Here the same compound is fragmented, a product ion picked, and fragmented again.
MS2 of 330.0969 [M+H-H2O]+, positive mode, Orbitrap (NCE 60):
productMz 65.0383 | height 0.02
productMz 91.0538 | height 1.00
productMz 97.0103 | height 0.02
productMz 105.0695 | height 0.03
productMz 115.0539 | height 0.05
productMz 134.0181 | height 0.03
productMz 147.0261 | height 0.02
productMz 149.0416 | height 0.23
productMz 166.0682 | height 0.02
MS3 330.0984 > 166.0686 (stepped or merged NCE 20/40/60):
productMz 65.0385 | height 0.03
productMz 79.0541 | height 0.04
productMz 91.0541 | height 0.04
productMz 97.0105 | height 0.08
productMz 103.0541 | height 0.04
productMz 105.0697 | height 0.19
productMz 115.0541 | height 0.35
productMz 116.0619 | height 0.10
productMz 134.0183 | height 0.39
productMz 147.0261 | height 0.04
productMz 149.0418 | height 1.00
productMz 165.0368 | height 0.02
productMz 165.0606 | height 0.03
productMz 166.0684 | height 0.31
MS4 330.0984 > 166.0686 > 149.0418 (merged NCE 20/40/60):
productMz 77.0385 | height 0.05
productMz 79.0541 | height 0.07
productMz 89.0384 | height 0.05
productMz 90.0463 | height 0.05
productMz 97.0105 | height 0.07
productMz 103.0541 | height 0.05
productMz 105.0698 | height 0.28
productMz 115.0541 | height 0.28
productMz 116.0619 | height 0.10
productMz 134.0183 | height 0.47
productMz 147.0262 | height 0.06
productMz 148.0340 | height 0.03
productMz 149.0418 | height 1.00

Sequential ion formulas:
C18H20NOS2+ -(C9H8OS)-> C9H12NS+ -(H3N)-> C9H9S+
1. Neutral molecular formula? C18H21NO2S2
2. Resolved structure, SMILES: O=C(CSCc1ccccc1)NCC1(O)CCCc2sccc21
